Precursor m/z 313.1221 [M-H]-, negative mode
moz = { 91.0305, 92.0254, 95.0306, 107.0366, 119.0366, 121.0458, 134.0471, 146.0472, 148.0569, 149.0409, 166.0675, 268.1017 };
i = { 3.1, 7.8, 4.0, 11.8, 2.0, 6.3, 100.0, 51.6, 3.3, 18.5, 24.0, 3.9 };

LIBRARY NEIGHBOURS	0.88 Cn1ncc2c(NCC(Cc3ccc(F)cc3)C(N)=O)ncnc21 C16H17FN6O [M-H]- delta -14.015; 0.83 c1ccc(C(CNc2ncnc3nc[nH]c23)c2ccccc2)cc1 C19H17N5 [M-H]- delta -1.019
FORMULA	C15H15FN6O
FRAGMENTS	166.0675 C9H9FNO-; 146.0472 C6H4N5-; 134.0471 C5H4N5-
SMILES	NC(=O)C(CNc1ncnc2[nH]ncc12)Cc1ccc(F)cc1
INSTRUMENT	Bruker timsTOF Pro 2
COLLISION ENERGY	40 eV
CCS	172.2
